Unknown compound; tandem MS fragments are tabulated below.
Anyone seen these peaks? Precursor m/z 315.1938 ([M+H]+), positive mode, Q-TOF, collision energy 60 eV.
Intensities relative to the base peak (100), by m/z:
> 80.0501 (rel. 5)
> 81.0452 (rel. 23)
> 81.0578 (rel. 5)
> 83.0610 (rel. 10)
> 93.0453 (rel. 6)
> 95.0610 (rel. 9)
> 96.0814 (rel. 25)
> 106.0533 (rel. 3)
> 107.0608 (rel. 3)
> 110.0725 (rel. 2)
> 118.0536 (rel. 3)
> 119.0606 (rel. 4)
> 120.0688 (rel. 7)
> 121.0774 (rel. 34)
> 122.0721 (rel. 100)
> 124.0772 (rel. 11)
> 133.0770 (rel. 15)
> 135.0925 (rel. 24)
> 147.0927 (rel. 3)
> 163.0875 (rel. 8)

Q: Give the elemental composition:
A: C16H22N6O
Q: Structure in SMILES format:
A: Cc1nccc(NCC2CCC(=O)N(C)C2c2nccn2C)n1
Q: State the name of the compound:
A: (5R,6S)-1-methyl-6-(1-methyl-1H-imidazol-2-yl)-5-{[(2-methylpyrimidin-4-yl)amino]methyl}piperidin-2-one
